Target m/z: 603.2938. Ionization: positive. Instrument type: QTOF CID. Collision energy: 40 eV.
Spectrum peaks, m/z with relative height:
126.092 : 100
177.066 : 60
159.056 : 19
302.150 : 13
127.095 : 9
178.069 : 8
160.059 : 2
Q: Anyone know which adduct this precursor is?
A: [2M+H]+
Q: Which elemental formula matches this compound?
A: C16H19N3O3
Q: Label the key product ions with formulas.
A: 302.150 C16H20N3O3+; 177.066 C9H9N2O2+; 159.056 C9H7N2O+; 126.092 C7H12NO+
Q: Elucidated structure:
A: Cn1cnc2cc(C(=O)OCCN3CCCCC3=O)ccc21
